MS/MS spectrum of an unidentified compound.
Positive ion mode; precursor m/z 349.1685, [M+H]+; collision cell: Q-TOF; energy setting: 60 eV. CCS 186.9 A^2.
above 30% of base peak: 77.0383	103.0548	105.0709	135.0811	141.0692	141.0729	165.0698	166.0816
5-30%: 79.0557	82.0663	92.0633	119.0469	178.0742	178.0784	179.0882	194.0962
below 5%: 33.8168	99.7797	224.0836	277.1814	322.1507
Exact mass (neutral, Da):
348.1620
Give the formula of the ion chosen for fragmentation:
C17H25N4O2S+
Determine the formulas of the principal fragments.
135.0811 C9H11O+, 105.0709 C8H9+, 103.0548 C8H7+, 92.0633 C7H8+, 82.0663 C5H8N+, 79.0557 C6H7+, 77.0383 C6H5+
m/z 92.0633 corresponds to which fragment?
C7H8+
Anyone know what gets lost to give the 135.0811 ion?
C8H14N4OS
Which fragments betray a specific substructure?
77.0383 = phenyl
Which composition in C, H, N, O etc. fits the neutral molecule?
C17H24N4O2S
Double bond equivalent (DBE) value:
8
Which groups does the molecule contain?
methoxy; tertiary amine; aniline nitrogen; benzene ring; piperazine
Best-matching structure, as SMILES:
C1CN(c2nc(COC)ns2)CCN1C(C)c1cccc(OC)c1
